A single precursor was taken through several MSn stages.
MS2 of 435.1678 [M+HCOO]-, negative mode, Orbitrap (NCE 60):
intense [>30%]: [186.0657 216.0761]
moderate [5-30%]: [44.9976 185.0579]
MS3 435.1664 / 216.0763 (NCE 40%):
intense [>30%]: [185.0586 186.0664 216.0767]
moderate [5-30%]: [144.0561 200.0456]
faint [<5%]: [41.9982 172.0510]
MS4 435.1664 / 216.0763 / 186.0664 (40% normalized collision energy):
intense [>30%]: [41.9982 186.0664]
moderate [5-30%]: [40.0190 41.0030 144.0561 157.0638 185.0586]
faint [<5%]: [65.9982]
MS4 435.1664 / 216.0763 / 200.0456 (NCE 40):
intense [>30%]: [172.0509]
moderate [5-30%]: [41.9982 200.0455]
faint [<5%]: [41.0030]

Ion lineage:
C23H23N4O5-, minus C12H13NO3 gives C11H10N3O2-, minus CH2O gives C10H8N3O-
C23H23N4O5-, minus C12H13NO3 gives C11H10N3O2-, minus CH4 gives C10H6N3O2-
Best-fit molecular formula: C22H22N4O3
Proposed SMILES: COCc1cc(=O)n(CC(=O)Nc2ccc3c(c2)CCC3)c(-c2ccncc2)n1
